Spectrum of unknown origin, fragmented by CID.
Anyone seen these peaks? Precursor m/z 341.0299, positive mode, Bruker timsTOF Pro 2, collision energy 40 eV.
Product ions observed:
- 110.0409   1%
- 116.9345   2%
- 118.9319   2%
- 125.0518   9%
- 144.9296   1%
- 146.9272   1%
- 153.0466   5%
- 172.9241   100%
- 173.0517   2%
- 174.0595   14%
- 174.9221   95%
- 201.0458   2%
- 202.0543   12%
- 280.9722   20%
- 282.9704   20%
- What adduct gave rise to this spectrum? [M+H]+
- Neutral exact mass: 340.0223
- Determine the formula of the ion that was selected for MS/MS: C14H15BrFN2O2+
- Name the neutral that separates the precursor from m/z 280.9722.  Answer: C3H8O
- Molecular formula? C14H14BrFN2O2
- What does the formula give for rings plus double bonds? 8
- Compound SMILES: CC(C)Nc1cc(F)ccc1NC(=O)c1occc1Br
